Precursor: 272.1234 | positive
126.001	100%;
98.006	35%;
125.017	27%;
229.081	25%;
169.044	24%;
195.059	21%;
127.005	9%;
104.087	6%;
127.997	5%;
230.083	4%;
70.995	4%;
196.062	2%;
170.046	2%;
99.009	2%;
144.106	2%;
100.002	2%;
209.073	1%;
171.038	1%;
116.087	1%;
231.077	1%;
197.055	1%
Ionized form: [M+H]+. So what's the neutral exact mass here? 271.1155. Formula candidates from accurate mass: C14H22ClNS (-0.1 ppm), C12H18FN3OS (+2.4 ppm), C10H23FNO2PS (-3.7 ppm), C11H20ClF2NO2 (+3.9 ppm), C12H21N3S2 (-5.8 ppm); 22 CHNOPSFCl formulas within 10 ppm. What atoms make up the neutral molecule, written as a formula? C12H18FN3OS. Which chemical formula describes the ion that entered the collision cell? C12H19FN3OS+. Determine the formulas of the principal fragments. 126.001 C5H4NOS+, 125.017 C5H5N2S+, 98.006 C4H4NS+. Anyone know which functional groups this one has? amide; tertiary amine; piperazine. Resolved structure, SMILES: Cc1cc(C(=O)N2CCN(CCCF)CC2)ns1. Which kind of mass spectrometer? Bruker timsTOF Pro 2. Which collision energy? 40 eV. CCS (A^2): 163.1.
